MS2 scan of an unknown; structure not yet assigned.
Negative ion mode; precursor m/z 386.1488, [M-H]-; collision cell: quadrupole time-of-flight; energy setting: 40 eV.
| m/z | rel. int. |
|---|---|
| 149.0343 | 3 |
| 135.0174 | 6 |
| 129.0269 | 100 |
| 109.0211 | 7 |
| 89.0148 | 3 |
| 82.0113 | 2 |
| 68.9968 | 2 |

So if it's [M-H]-, the molecule itself is 386.1488 + 1.0073 = 387.1561 Da.
Elemental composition C21H20F3N3O (+0.6 ppm, RDBE 12), picked from 94 formulas within 10 ppm.
Fragments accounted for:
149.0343 C5H4F3N2-, loss of C16H15NO
135.0174 C4H2F3N2-, loss of C17H17NO
129.0269 C5H3F2N2-, loss of C16H16FNO
109.0211 C5H2FN2-, loss of C16H17F2NO
89.0148 C5HN2-, loss of C16H18F3NO
Substructures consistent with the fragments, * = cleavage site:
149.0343 *Cn1ccc(C(F)(F)F)n1
135.0174 *n1ccc(C(F)(F)F)n1
Correct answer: O=C(Cn1ccc(C(F)(F)F)n1)NCCC(c1ccccc1)c1ccccc1 with formula C21H20F3N3O
